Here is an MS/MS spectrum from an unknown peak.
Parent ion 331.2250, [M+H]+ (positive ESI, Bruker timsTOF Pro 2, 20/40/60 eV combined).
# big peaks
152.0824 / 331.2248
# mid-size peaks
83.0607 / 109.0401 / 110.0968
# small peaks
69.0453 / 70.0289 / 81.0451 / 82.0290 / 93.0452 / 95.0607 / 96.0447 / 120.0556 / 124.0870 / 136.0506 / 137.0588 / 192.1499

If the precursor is [M+H]+, then M = 331.2250 - 1.0073 = 330.2177 Da.
My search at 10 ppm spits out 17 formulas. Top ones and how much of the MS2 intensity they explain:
C14H27FN6O2 -0.7 ppm, 98%
C15H31N4O2P -2.2 ppm, 98%
C17H26N6O +2.8 ppm, 100%
Fragment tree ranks C17H26N6O first (+2.8 ppm, RDBE 8).
Here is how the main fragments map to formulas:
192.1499 C11H18N3+, loss of C6H9N3O
152.0824 C7H10N3O+, loss of C10H17N3
110.0968 C7H12N+, loss of C10H15N5O
109.0401 C5H5N2O+, loss of C12H22N4
83.0607 C4H7N2+, loss of C13H20N4O
Possible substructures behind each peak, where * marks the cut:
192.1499 *CC1CCCN(C)C1c1ccnn1C
152.0824 *CN(C)c1nccc(OC)n1
110.0968 *CC1CCCN(C)C1*
109.0401 *c1nccc(OC)n1
Conclusion: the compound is COc1ccnc(N(C)CC2CCCN(C)C2c2ccnn2C)n1, formula C17H26N6O.
